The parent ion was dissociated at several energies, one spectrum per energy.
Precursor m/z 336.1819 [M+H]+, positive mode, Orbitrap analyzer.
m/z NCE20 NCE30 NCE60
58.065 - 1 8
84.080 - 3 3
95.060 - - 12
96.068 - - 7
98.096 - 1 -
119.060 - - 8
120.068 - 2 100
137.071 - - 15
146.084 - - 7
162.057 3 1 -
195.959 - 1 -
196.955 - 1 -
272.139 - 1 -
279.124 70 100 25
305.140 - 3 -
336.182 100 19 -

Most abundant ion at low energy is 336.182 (C19H22N5O+); at high energy it is 120.068 (C7H8N2+).
Exercise: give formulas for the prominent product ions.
279.124 C16H15N4O+, 120.068 C7H8N2+
What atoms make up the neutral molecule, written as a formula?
C19H21N5O
Any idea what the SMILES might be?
n1oc(-c2ccc(N3CCN(C)CC3)nc2)nc1-c1cccc(C)c1
What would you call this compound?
1-METHYL-4-{5-[3-(3-METHYLPHENYL)-1,2,4-OXADIAZOL-5-YL]PYRIDIN-2-YL}PIPERAZINE
